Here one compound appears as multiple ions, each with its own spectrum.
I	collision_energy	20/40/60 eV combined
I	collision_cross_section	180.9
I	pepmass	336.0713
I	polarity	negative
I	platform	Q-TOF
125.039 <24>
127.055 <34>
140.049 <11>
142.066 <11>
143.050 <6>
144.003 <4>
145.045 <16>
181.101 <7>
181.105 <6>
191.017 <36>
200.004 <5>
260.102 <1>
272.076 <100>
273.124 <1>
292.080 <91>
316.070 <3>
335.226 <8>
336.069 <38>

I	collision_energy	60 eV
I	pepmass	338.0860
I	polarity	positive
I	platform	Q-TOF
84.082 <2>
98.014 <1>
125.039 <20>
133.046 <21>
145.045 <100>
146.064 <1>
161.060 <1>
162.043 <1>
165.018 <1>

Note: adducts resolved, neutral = 337.0786 from 336.0713 as [M-H]-; 337.0787 from 338.0860 as [M+H]+.
formula: C16H16FNO4S
fragments: from the [M-H]- precursor, 292.080 C15H15FNO2S-, 191.017 C10H7O2S-, 145.045 C10H6F-, 127.055 C10H7-, 125.039 C10H5-
smiles: O=C(O)C1CCCN(S(=O)(=O)c2ccc3ccccc3c2F)C1
